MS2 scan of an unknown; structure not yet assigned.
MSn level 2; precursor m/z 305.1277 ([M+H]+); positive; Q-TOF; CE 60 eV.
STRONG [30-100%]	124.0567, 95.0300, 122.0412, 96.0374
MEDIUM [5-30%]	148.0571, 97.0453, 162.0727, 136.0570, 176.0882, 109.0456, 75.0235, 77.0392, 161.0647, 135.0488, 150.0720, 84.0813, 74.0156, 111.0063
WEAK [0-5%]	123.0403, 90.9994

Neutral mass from [M+H]+: 305.1277 - 1.0073 = 304.1204 Da.
Of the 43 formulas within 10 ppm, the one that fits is C14H16F4N2O (+1.8 ppm, RDBE 6).
Fragment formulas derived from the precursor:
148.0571 C6H8F2NO+, loss of C8H9F2N
124.0567 C4H8F2NO+, loss of C10H9F2N
122.0412 C4H6F2NO+, loss of C10H11F2N
96.0374 C6H5F+, loss of C8H12F3N2O
95.0300 C3H5F2O+, loss of C11H12F2N2
Pretty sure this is O=C(CC(F)(F)F)NCC1CCN(c2ccc(F)cc2)C1 - formula checks out as C14H16F4N2O.
Stereochemistry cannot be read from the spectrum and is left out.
